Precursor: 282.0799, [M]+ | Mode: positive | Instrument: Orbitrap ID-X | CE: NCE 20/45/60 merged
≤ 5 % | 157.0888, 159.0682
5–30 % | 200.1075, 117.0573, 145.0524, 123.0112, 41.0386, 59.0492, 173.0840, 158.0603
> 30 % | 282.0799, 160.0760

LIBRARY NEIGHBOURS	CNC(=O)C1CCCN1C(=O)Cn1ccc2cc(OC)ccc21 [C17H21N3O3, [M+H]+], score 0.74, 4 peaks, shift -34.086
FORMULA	C13H16NO4S+
SMILES	COc1ccc2c(ccc[n+]2CCCS(=O)(=O)O)c1
